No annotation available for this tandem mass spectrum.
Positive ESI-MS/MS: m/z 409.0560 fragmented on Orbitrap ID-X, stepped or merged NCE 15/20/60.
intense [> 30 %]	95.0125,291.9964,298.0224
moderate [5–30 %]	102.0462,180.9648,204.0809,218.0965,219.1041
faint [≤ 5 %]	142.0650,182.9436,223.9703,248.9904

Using [M+H]+, the arithmetic 409.0560 - 1.0073 gives 408.0487 Da for M.
Allowing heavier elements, C21H17BrN2O2 fits at +3.4 ppm (RDBE 14).
Consistent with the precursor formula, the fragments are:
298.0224 C16H13BrN+, loss of C5H5NO2
291.9964 C13H11BrNO2+, loss of C8H7N
223.9703 C9H7BrNO+, loss of C12H11NO
219.1041 C16H13N+, loss of C5H5BrNO2
218.0965 C16H12N+, loss of C5H6BrNO2
204.0809 C15H10N+, loss of C6H8BrNO2
180.9648 C8H6Br+, loss of C13H12N2O2
95.0125 C5H3O2+, loss of C16H15BrN2
The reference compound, O=C(NCC(c1ccc(Br)cc1)c1c[nH]c2ccccc12)c1ccco1, has the formula C21H17BrN2O2.
